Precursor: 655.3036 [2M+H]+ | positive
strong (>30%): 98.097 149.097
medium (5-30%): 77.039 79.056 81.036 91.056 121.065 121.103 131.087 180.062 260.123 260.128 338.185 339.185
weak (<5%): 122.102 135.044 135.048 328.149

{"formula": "C19H21NO4", "smiles": "CC1CCN(C(=O)Cc2ccc(C(=O)O)cc2)C(c2ccco2)C1", "instrument": "Bruker timsTOF Pro 2", "collision_energy": "60 eV", "ccs": "255.0"}
